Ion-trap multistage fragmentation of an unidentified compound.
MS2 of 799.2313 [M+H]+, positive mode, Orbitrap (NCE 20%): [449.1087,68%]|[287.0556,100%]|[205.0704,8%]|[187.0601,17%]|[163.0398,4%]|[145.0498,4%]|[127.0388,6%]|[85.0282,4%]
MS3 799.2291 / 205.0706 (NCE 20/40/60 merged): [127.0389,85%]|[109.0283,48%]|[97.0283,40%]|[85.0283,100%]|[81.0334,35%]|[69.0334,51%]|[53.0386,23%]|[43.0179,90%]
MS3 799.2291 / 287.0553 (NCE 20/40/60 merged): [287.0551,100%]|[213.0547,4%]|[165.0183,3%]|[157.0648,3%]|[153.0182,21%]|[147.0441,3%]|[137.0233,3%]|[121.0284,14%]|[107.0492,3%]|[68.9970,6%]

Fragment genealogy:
C35H43O21+, minus C27H30O15 gives C8H13O6+
C35H43O21+, minus C20H32O15 gives C15H11O6+
FORMULA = C35H42O21
CLASS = Flavonoids / Flavonoid glycosides
SMILES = CC(=O)OCC1OC(Oc2c(-c3ccc(O)cc3)oc3cc(OC4OC(CO)C(O)C(O)C4O)cc(O)c3c2=O)C(OC2OC(C)C(O)C(O)C2O)C(O)C1O
